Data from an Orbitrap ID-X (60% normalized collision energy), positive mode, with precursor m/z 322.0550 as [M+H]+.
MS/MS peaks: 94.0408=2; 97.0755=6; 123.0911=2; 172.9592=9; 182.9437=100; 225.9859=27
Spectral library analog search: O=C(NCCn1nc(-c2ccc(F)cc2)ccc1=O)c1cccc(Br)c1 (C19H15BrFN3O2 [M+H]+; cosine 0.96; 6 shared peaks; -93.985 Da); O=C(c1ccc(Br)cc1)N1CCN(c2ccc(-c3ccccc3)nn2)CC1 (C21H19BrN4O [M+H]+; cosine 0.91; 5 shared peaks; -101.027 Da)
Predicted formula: C14H16BrN3O
Which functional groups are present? amide, benzene ring, pyrazole, aryl bromide
Compound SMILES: Cc1cc(C)n(CCNC(=O)c2cccc(Br)c2)n1
What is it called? 3-bromo-N-[2-(3,5-dimethyl-1H-pyrazol-1-yl)ethyl]benzamide
